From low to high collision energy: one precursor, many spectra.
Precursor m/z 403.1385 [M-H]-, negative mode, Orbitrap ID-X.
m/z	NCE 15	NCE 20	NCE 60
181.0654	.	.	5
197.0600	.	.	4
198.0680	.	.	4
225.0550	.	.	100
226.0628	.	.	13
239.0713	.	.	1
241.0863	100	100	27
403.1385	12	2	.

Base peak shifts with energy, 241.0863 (C15H13O3-) first, then 225.0550 (C14H9O3-) at the top of the ramp.
FORMULA: C21H24O8
CLASS: Phenylpropanoids and polyketides > Stilbenes > Stilbene glycosides
NP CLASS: Shikimates and Phenylpropanoids / Stilbenoids / Monomeric stilbenes
SMILES: Oc1cc(C=Cc2ccc(OC3OC(CO)C(O)C(O)C3O)cc2)cc(OC)c1
NAME: Pinostilbenoside
REPORTED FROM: Pinus sibirica, Pinus sylvestris
